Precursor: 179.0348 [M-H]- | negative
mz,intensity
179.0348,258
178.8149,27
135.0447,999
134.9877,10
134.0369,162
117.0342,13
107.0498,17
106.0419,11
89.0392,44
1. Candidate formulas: C7H10F2OS (+0.2 ppm), C9H8O4 (-1.0 ppm), C4H9ClN4O2 (+3.7 ppm)
2. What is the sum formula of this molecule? C9H8O4
3. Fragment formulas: 135.0447 C8H7O2-; 134.0369 C8H6O2-; 89.0392 C7H5-
4. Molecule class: Phenylpropanoids and polyketides > Cinnamic acids and derivatives > Hydroxycinnamic acids and derivatives
5. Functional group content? carboxylic acid; phenol; benzene ring
6. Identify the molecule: caffeic acid
7. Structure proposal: O=C(O)C=Cc1ccc(O)c(O)c1
8. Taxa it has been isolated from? Vitis vinifera, Olea europaea, Actaea racemosa, Malus pumila, among others
9. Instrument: Orbitrap ID-X
10. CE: merged NCE 20/30/60
